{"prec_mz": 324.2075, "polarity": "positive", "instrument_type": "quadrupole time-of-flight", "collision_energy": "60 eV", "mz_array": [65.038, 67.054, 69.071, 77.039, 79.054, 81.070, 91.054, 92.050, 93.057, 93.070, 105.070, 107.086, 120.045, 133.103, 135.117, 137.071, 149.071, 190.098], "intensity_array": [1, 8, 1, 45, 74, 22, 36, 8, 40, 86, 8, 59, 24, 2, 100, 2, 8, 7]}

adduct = [M+H]+
fragments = 135.117 C10H15+, 93.070 C7H9+, 79.054 C6H7+
formula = C20H25N3O
smiles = c1ccc(CC(=O)N(CCC#N)C23CC4CC(CC(C4)C2)C3)cn1
name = N-(adamantan-1-yl)-N-(2-cyanoethyl)-2-(pyridin-3-yl)acetamide
